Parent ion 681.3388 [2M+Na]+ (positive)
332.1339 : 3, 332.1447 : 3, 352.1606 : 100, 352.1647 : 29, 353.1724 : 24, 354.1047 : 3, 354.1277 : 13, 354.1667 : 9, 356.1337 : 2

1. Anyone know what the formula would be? C18H23N3O3
2. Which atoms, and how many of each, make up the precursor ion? C36H46N6NaO6+
3. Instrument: Bruker timsTOF Pro 2
4. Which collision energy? 20 eV
5. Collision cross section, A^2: 260.7
